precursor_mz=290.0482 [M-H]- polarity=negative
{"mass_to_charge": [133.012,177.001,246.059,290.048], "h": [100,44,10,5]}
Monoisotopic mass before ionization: 291.0565. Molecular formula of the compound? C14H13NO4S. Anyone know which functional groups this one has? carboxylic acid, amide, benzene ring, morpholine, thiophene. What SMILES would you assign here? C1COCC(C(=O)O)N1C(=O)c1csc2ccccc12. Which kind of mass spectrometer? Bruker timsTOF Pro 2. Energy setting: 20/40/60 eV combined. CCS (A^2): 177.1.
